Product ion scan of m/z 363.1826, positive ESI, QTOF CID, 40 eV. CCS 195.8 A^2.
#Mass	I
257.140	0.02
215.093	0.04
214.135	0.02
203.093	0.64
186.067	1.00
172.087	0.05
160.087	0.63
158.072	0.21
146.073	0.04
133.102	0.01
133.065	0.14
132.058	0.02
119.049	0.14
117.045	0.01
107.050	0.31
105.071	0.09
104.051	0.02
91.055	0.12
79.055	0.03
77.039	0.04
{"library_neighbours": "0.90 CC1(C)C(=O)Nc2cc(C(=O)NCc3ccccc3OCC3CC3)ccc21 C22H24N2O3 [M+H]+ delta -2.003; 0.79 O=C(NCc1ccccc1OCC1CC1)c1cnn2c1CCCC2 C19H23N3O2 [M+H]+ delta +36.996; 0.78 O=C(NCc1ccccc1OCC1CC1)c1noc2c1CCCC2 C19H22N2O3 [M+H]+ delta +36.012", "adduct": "[M+H]+", "formula": "C21H22N4O2", "precursor_ion": "C21H23N4O2+", "fragments": "203.093 C10H11N4O+, 186.067 C10H8N3O+, 160.087 C9H10N3+", "rdbe": "13", "name": "N-{[2-(cyclopropylmethoxy)phenyl]methyl}-4-(1-methyl-1H-1,2,4-triazol-3-yl)benzamide", "smiles": "Cn1cnc(-c2ccc(C(=O)NCc3ccccc3OCC3CC3)cc2)n1"}
